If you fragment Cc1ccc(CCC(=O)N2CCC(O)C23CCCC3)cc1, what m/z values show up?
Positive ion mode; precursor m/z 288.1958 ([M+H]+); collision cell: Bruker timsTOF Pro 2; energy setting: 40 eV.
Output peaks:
strong (above 30% of base peak) | 79.054 105.070 119.086
medium (5-30%) | 77.039 91.054 107.086 124.112 147.081
weak (below 5%) | 81.070 95.086 113.096 117.070
CCS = 169.4
